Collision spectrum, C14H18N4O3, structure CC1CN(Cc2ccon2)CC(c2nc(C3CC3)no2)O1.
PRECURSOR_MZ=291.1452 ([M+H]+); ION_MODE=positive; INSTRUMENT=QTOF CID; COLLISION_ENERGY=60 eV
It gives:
30-100%: 70.029 [C3H4NO+] / 112.076 [C6H10NO+]. 5-30%: 68.049 [C4H6N+] / 70.065 [C4H8N+] / 80.049 [C5H6N+] / 81.045 [C4H5N2+] / 82.029 [C4H4NO+] / 82.065 [C5H8N+] / 84.044 [C4H6NO+] / 84.081 [C5H10N+] / 94.065 [C6H8N+] / 95.060 [C5H7N2+] / 96.045 [C5H6NO+] / 99.068 / 111.056 [C5H7N2O+] / 121.077 [C7H9N2+]. 0-5%: 82.053 [C4H6N2+] / 93.057 [C6H7N+] / 107.061 [C6H7N2+].
Collision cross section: 162.7
